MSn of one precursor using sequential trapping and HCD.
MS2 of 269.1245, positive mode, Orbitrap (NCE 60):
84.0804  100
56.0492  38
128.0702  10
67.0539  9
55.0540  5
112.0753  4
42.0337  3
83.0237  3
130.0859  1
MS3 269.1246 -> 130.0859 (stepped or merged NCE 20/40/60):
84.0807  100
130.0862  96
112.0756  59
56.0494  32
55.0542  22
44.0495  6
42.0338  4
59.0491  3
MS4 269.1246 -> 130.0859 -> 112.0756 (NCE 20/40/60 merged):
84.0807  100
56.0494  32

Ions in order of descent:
C11H17N4O4+ -(C5H5N3O2)-> C6H12NO2+ -(H2O)-> C6H10NO+
Ionized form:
[M+H]+
Molecular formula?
C11H16N4O4
Structure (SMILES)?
Cc1noc(CNC(=O)N2CCCC(C(=O)O)C2)n1
